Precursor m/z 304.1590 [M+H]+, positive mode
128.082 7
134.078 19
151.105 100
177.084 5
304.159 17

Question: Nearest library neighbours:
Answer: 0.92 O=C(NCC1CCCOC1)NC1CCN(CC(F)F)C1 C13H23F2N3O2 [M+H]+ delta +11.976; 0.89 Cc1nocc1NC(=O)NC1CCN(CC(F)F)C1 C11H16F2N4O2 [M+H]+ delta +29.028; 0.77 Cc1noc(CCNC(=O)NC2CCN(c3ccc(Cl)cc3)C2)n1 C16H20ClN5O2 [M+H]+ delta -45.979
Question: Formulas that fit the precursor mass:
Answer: C12H19F2N5O2 (+3.4 ppm), C11H23F2NO6 (+7.8 ppm), C11H21N5O5 (-8.4 ppm); 20 CHNOPSFCl formulas within 10 ppm
Question: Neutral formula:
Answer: C12H19F2N5O2
Question: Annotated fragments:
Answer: 151.105 C6H13F2N2+; 134.078 C6H10F2N+; 128.082 C5H10N3O+
Question: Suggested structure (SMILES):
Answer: C1C(NC(=O)Nc2cn(C)nc2OC)CCN1CC(F)F
Question: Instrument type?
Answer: Bruker timsTOF Pro 2
Question: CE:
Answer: 20 eV
